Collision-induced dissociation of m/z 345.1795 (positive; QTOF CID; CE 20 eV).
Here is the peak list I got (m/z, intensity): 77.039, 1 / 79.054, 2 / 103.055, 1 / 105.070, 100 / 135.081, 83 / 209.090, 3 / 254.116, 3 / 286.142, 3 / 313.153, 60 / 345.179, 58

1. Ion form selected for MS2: [M+H]+
2. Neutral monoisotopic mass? 344.1712
3. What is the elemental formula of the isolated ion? C17H24F3N2O2+
4. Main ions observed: 313.153 C16H20F3N2O+; 135.081 C9H11O+; 105.070 C8H9+
5. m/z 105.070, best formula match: C8H9+
6. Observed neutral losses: CH4O (methanol) to 313.153
7. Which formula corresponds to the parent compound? C17H23F3N2O2
8. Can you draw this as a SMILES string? COCc1cccc(CN2CC(NC(C)=O)CCC2C(F)(F)F)c1
